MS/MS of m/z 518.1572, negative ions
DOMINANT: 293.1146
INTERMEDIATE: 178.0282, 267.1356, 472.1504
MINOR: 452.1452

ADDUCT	[M+HCOO]-
NEUTRAL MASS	473.1587
CANDIDATE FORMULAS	C25H29FNO3PS (0.0 ppm), C22H19F4N7O (+0.6 ppm), C15H31ClF3N3O6S (+3.3 ppm), C13H27F4N5O7S (+4.8 ppm); 144 CHNOPSFCl formulas within 5 ppm
FORMULA	C22H19F4N7O
RDBE	15
CLASS	Azoles / Pyrazoles
GROUPS	urea; benzene ring; pyrazole; pyrimidine; trifluoromethyl; aryl fluoride
SMILES	CC(C)n1nc(-c2ccc(NC(=O)Nc3cc(C(F)(F)F)ccc3F)cc2)c2c(N)ncnc21
NAME	AD80
INSTRUMENT	Orbitrap ID-X
COLLISION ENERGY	NCE 20%
